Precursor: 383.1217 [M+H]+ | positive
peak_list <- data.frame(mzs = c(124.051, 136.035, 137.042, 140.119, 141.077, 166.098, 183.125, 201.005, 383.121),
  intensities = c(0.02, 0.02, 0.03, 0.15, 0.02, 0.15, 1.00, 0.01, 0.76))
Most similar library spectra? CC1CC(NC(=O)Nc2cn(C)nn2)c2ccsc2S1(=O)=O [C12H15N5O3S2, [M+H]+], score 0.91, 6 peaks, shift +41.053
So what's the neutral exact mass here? 382.1133
Which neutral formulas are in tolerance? C20H21ClF2O3 (-0.8 ppm), C24H18N2OS (+1.1 ppm), C11H24ClFN2O9 (-2.7 ppm), C16H22N4O3S2 (+2.9 ppm), C15H17F2N6O2P (+6.7 ppm); 153 CHNOPSFCl formulas within 10 ppm
Molecular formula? C16H22N4O3S2
Groups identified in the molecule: sulfone; urea; thiophene; pyrazole
Annotation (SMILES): Cc1cc(NC(=O)NC2CC(C)S(=O)(=O)c3sccc32)nn1C(C)C
MS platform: Bruker timsTOF Pro 2
Collision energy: 20 eV
CCS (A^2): 187.1
